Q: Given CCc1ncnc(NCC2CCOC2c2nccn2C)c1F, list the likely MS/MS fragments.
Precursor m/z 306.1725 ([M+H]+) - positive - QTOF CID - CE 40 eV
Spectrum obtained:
(165.103,11);(154.078,75);(153.103,100);(147.093,6);(135.093,37);(134.085,7);(133.077,6);(123.092,31);(122.085,21);(107.061,7);(95.061,5)
